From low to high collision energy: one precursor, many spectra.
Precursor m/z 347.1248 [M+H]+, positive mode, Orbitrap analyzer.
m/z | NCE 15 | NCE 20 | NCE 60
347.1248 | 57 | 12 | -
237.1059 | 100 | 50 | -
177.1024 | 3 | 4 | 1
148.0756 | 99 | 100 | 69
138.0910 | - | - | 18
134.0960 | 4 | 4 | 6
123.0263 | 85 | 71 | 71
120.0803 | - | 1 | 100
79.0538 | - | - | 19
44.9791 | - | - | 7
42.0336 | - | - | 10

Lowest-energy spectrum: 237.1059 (C12H17N2OS+) on top. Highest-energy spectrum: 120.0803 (C8H10N+) on top.
FORMULA	C18H22N2OS2
SMILES	CN(C)c1cccc(C(=O)N2CCSC(c3cccs3)CC2)c1
